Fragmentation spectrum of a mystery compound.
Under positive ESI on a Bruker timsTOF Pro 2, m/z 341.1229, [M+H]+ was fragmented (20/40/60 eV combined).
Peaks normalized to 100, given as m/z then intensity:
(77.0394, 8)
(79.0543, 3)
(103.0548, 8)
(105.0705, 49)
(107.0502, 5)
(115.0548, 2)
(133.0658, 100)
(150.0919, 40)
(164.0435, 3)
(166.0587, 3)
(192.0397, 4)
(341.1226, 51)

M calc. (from [M+H]+): 341.1229 - 1.0073 = 340.1156 Da
77 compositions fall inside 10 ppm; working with C15H15F3N4O2 (+2.7 ppm; RDBE 9).
Major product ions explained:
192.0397 C6H5F3N3O+, loss of C9H11NO
103.0548 C8H7+, loss of C7H9F3N4O2
Assign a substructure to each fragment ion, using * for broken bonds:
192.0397 *C(=O)Nc1cnn(CC(F)(F)F)c1
Conclusion: 1-(3,4-dihydro-2H-1-benzopyran-3-yl)-3-[1-(2,2,2-trifluoroethyl)-1H-pyrazol-4-yl]urea, C15H15F3N4O2, O=C(Nc1cnn(CC(F)(F)F)c1)NC1COc2ccccc2C1.
